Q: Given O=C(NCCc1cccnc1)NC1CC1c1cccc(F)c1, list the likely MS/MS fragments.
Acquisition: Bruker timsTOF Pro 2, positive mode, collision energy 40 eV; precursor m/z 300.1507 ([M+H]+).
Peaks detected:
93.058 42
106.066 82
109.045 53
115.055 27
133.045 13
135.061 58
137.064 4
149.071 100
152.088 35
Ion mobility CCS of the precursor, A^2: 170.4
